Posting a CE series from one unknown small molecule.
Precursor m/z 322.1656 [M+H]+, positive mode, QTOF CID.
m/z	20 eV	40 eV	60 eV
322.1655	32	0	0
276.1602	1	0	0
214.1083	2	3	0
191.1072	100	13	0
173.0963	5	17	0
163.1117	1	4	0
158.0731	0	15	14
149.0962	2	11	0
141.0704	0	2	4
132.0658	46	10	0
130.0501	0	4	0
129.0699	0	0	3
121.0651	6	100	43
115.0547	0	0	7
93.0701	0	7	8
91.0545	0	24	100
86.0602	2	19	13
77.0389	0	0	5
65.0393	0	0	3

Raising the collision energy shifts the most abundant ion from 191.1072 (C12H15O2+) to 91.0545 (C7H7+).
Q: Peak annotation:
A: 191.1072 C12H15O2+, 173.0963 C12H13O+, 158.0731 C11H10O+, 149.0962 C10H13O+, 132.0658 C5H10NO3+, 121.0651 C8H9O+, 91.0545 C7H7+, 86.0602 C4H8NO+
Q: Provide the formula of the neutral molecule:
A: C17H23NO5
Q: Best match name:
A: 4-[4-(2-methoxyphenyl)-3-methylbutanoyl]morpholine-2-carboxylic acid
Q: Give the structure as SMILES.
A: COc1ccccc1CC(C)CC(=O)N1CCOC(C(=O)O)C1
